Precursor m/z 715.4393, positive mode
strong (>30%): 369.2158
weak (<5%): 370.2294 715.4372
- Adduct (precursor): [2M+Na]+
- What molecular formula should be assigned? C20H30N2O3
- Key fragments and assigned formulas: 369.2158 C20H30N2NaO3+
- Which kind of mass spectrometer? Bruker timsTOF Pro 2
- Collision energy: stepped 20/40/60 eV
- Collision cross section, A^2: 283.9
